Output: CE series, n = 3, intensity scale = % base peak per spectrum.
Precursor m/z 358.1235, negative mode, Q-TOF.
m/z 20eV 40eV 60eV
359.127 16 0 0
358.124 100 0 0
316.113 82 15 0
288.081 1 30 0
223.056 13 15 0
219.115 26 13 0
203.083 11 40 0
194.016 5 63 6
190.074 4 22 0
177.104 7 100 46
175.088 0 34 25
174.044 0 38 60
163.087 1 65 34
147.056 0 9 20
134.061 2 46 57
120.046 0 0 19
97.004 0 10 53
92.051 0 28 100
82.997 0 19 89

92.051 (C6H6N-) becomes the base peak at high energy, while 358.124 (C18H20N3O3S-) holds that role at low energy.
Q: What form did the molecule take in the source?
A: [M-H]-
Q: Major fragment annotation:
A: 316.113 C16H18N3O2S-, 288.081 C14H14N3O2S-, 219.115 C12H15N2O2-, 203.083 C11H11N2O2-, 194.016 C8H6N2O2S-, 190.074 C10H10N2O2-, 177.104 C10H13N2O-, 175.088 C10H11N2O-
Q: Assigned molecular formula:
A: C18H21N3O3S
Q: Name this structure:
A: 2-[1-(3-acetamidophenyl)-N-ethylformamido]-N-[(thiophen-2-yl)methyl]acetamide
Q: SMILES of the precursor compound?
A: CCN(CC(=O)NCc1cccs1)C(=O)c1cccc(NC(C)=O)c1
